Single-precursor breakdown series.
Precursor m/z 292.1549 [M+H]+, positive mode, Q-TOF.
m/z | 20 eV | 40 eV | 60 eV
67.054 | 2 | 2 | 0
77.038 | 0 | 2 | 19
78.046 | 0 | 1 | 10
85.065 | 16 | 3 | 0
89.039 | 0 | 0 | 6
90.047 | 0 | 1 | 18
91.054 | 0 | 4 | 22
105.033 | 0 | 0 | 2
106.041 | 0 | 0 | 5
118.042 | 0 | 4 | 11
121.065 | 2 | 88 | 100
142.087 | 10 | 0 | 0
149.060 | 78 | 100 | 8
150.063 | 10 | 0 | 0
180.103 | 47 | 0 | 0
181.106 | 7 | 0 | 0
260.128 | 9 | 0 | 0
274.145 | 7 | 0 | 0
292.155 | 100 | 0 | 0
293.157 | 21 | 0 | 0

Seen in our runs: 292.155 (C16H22NO4+) tops the low-energy scan, 121.065 (C8H9O+) tops the high-energy scan.
1. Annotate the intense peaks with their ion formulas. 180.103 C10H14NO2+; 149.060 C9H9O2+; 121.065 C8H9O+; 118.042 C8H6O+; 91.054 C7H7+; 90.047 C7H6+; 85.065 C5H9O+; 78.046 C6H6+
2. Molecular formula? C16H21NO4
3. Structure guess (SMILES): COC(=O)c1ccc(CN(C)C(=O)C2CCOCC2)cc1
